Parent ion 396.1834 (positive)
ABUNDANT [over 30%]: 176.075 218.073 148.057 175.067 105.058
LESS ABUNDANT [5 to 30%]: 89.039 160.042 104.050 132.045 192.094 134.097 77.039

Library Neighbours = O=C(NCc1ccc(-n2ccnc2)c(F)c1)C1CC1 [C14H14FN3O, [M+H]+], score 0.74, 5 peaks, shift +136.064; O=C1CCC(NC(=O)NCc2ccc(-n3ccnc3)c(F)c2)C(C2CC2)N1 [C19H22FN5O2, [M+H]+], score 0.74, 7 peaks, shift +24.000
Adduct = [M+H]+
Candidate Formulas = C21H22FN5O2 (+0.9 ppm), C10H24F3N7O6 (+5.3 ppm), C20H30ClN3OS (-9.3 ppm); 87 CHNOPSFCl formulas within 10 ppm
Formula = C21H22FN5O2
Smiles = CN(C)C(=O)c1ccc(CNC(=O)NCc2ccc(-n3ccnc3)c(F)c2)cc1
Instrument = Bruker timsTOF Pro 2
Collision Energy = 60 eV
Ccs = 186.7
